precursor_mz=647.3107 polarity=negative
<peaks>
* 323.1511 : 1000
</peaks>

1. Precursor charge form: [2M-H]-
2. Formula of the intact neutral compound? C18H20N4O2
3. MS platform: Bruker timsTOF Pro 2
4. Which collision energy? 20 eV
5. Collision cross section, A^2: 250.8
